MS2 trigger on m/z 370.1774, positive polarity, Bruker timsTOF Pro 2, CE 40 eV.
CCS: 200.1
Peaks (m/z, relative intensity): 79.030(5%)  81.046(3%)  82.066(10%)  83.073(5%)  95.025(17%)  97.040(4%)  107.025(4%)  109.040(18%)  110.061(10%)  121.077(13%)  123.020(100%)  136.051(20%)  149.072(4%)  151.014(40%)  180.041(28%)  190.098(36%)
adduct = [M+H]+
formula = C20H23N3O4
precursor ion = C20H24N3O4+
fragments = 190.098 C10H12N3O+; 151.014 C6H3N2O3+; 123.020 C5H3N2O2+
name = 5-{4-[4-(propan-2-yl)phenoxy]piperidine-1-carbonyl}pyrazine-2-carboxylic acid
smiles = c1nc(C(=O)N2CCC(Oc3ccc(C(C)C)cc3)CC2)cnc1C(=O)O
